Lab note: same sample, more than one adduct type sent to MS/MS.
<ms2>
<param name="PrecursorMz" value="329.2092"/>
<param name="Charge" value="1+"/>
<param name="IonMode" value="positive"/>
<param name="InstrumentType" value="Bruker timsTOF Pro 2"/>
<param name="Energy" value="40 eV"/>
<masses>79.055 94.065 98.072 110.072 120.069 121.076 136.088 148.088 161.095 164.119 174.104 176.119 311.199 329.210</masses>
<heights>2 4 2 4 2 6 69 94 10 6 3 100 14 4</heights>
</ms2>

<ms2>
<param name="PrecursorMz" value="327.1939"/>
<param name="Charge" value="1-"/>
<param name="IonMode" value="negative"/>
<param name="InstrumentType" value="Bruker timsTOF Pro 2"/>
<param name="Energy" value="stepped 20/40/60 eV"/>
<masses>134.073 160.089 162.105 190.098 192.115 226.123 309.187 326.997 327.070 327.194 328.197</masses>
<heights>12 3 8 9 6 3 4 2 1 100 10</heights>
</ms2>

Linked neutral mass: 328.2019 from 329.2092 as [M+H]+; 328.2012 from 327.1939 as [M-H]-
Formula	C17H24N6O
Fragments	from the [M+H]+ precursor, 311.199 C17H23N6+, 176.119 C10H14N3+, 164.119 C9H14N3+, 148.088 C8H10N3+, 136.088 C7H10N3+
Smiles	n1nc(NCC2CC(c3nnc(CC)[nH]3)CC2O)cc2c1CCC2
